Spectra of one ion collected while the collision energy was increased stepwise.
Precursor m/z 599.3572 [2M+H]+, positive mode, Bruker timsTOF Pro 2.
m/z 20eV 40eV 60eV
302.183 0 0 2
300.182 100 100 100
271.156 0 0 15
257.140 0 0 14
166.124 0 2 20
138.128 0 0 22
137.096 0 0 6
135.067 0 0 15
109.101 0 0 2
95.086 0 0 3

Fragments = 300.182 C16H22N5O+, 271.156 C15H19N4O+, 257.140 C14H17N4O+, 138.128 C9H16N+, 135.067 C6H7N4+
Formula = C16H21N5O
Smiles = Cc1cncnc1-c1noc(C2CNCC23CCCCC3)n1
